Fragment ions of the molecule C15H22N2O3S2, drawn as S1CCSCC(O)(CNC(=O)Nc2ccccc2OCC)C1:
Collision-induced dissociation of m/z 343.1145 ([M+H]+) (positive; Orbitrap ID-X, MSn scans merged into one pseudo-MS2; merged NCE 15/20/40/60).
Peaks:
# Big peaks (30-100%)
325.1036 [C15H21N2O2S2+] / 145.0138 [C6H9S2+] / 70.0649 [C4H8N+]
# Mid-size peaks (5-30%)
162.0404 [C6H12NS2+] / 138.0911 [C8H12NO+] / 116.9825 [C4H5S2+] / 111.0261 [C6H7S+] / 110.0598 [C6H8NO+] / 109.0521 [C6H7NO+] / 104.9826 [C3H5S2+] / 99.0261 [C5H7S+] / 85.0105 [C4H5S+] / 84.0027 [C4H4S+] / 70.9949 [C3H3S+] / 61.0105 [C2H5S+] / 44.9794 [CHS+]
